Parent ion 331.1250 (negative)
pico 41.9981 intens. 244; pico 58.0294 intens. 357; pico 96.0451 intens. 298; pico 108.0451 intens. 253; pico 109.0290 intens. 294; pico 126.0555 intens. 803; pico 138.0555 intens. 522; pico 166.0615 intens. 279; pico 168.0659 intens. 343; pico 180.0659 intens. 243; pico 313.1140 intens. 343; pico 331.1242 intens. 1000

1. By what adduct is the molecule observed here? [M-H]-
2. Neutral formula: C12H20N4O7
3. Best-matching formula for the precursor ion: C12H19N4O7-
4. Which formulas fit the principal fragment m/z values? 138.0555 C7H8NO2-, 126.0555 C6H8NO2-, 58.0294 C2H4NO-
5. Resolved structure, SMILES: CC(=O)NC1C(N=C(N)N)C=C(C(=O)O)OC1C(O)C(O)CO
6. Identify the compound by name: Zanamivir
7. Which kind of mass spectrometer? Orbitrap ID-X
8. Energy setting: stepped or merged NCE 20/30/60
